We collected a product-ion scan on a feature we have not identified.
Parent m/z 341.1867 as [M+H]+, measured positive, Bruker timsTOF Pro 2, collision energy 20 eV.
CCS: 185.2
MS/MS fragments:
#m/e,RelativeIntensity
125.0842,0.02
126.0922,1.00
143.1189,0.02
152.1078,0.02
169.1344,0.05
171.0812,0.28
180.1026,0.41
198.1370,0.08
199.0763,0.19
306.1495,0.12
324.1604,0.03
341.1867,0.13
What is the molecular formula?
C20H24N2O3
Top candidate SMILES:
CC(Oc1cccc2ccccc12)C(=O)NC1CCCC(C(N)=O)C1
What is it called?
3-[2-(naphthalen-1-yloxy)propanamido]cyclohexane-1-carboxamide
